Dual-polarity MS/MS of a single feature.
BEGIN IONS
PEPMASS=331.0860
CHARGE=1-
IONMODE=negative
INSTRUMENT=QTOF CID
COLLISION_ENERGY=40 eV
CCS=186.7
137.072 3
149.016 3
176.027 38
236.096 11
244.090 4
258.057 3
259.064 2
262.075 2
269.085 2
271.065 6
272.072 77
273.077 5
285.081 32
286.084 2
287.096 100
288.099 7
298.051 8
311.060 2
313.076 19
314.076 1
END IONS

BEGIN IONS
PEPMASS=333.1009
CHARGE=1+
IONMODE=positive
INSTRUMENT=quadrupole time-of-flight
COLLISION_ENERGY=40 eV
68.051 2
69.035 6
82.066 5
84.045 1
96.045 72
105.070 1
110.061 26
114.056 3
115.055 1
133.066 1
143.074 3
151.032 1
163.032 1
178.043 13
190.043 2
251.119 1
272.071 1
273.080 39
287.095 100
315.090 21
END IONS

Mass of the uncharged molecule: 332.0933 from 331.0860 as [M-H]-; 332.0936 from 333.1009 as [M+H]+.
1. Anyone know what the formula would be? C17H17ClN2O3
2. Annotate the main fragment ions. from the [M-H]- precursor, 313.076 C17H14ClN2O2-, 287.096 C16H16ClN2O-, 285.081 C16H14ClN2O-, 272.072 C15H13ClN2O-, 236.096 C15H12N2O-
3. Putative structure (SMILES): Cc1cc(Cl)ccc1C=Cc1nc(C)c(CCC(=O)O)c(=O)[nH]1
4. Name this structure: 3-{2-[2-(4-chloro-2-methylphenyl)ethenyl]-4-methyl-6-oxo-1,6-dihydropyrimidin-5-yl}propanoic acid
